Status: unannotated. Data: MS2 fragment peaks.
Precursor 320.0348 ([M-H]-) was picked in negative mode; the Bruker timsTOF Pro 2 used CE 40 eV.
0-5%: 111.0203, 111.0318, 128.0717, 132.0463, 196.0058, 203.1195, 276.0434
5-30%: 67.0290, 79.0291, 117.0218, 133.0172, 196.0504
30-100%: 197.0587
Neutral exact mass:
321.0419
What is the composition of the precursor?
C13H10N3O5S-
Fragmentation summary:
196.0504 C11H6N3O-; 196.0058 C8H6NO3S-; 133.0172 C7H3NO2-; 117.0218 C7H3NO-; 79.0291 C4H3N2-
Can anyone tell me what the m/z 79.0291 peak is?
C4H3N2-
Which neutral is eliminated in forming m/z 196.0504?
C2H4O4S
Which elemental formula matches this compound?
C13H11N3O5S
DBE:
10
What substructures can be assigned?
carboxylic acid; amide; sulfone; benzene ring; pyrimidine
Resolved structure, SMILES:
CS(=O)(=O)c1cc(NC(=O)c2cncnc2)cc(C(=O)O)c1
